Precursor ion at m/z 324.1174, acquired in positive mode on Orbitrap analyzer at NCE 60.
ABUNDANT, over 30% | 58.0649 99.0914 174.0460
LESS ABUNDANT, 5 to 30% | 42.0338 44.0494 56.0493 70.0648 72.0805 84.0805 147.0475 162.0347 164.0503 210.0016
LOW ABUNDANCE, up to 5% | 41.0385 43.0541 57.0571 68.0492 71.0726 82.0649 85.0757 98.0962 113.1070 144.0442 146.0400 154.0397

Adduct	[M+H]+
Neutral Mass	323.1104
Formula	C15H18FN3O2S
Groups	secondary amine; sulfonamide; benzene ring; pyridine; aryl fluoride
Smiles	CC1CNCCCN1S(=O)(=O)c1cccc2cncc(F)c12
Name	Ripasudil
